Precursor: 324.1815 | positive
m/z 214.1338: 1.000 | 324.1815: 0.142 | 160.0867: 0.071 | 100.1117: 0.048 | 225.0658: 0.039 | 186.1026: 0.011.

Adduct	[M+H]+
Formula	C18H21N5O
Smiles	c1(C)ccc(OCC2CCN(c3nc4ccccc4n3C)C2)nn1
Instrument	Orbitrap ID-X
Collision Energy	NCE 30%
